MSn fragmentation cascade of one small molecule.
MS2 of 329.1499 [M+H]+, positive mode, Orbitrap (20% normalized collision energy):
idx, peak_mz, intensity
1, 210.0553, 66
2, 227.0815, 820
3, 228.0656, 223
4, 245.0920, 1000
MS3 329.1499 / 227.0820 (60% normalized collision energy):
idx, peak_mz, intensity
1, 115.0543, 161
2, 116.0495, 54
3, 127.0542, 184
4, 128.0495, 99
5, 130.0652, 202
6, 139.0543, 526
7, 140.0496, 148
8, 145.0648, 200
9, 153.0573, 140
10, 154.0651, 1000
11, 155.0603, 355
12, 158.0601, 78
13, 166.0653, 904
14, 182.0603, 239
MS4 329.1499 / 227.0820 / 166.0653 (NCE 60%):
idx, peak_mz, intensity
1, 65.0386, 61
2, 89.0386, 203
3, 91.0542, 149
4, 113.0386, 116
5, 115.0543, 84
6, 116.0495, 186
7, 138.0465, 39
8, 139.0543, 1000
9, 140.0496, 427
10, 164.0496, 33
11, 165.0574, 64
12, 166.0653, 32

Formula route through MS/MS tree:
C18H21N2O4+, minus C5H10O2 gives C13H11N2O2+, minus CH3NO2 gives C12H8N+
State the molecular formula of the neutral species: C18H20N2O4
How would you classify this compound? Organoheterocyclic compounds > Pyridines and derivatives > Pyridinecarboxylic acids and derivatives
Any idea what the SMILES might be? CC(C)CC(=O)n1cc(C(N)=O)c(=O)cc1C(O)c1ccccc1
